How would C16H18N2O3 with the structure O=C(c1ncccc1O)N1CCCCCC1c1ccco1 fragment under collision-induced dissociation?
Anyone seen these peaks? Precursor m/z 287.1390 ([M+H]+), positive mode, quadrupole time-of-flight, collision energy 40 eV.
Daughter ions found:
94.029	100% [C5H4NO+]
84.081	66% [C5H10N+]
81.034	48% [C5H5O+]
122.025	43% [C6H4NO2+]
79.055	21% [C6H7+]
91.055	15% [C7H7+]
107.050	13% [C7H7O+]
77.039	11% [C6H5+]
93.071	9% [C7H9+]
81.070	7% [C6H9+]
131.087	6% [C10H11+]
149.096	5% [C10H13O+]
121.102	4% [C9H13+]
151.051	4% [C7H7N2O2+]
103.054	3% [C8H7+]
105.070	3% [C8H9+]
205.098	2% [C11H13N2O2+]
112.040	2%
95.050	2% [C6H7O+]
